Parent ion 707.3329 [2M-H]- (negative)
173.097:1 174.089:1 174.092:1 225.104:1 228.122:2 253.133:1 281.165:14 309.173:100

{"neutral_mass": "354.1692", "formula": "C19H22N4O3", "precursor_ion": "C38H43N8O6-", "fragments": "309.173 C18H21N4O-", "smiles": "O=C(O)c1cn(C2CCN(C(=O)c3ccc(C4CCC4)cc3)CC2)nn1", "name": "1-[1-(4-cyclobutylbenzoyl)piperidin-4-yl]-1H-1,2,3-triazole-4-carboxylic acid", "instrument": "Bruker timsTOF Pro 2", "collision_energy": "40 eV", "ccs": "281.7"}
